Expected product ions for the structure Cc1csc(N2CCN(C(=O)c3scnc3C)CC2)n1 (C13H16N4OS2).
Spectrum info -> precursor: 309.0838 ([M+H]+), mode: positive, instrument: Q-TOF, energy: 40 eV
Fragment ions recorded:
strong (>30%): 126.001 [C5H4NOS+]
medium (5-30%): 70.995 98.006 [C4H4NS+] 127.997
Ion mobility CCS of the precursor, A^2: 169.9
